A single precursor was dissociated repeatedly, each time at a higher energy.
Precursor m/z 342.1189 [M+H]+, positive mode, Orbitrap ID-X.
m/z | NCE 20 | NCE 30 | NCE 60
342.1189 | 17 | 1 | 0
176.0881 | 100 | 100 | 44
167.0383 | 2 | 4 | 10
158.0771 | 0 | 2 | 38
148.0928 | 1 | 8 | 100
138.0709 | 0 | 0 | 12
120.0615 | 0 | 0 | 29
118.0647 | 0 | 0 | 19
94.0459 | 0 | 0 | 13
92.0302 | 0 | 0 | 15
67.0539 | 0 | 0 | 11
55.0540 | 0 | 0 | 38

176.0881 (C8H12F2NO+) rules the low-energy spectrum, and 148.0928 (C7H12F2N+) rules the high-energy one.
- List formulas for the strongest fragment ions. 176.0881 C8H12F2NO+; 167.0383 C6H7N4S+; 158.0771 C8H10F2N+; 148.0928 C7H12F2N+; 138.0709 C8H9FN+; 120.0615 C5H8F2N+; 94.0459 C3H6F2N+; 92.0302 C3H4F2N+
- Which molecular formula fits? C14H17F2N5OS
- Suggested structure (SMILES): n1cc(NC(=O)C2CCN(CC(F)F)CC2)c(-c2nccs2)[nH]1
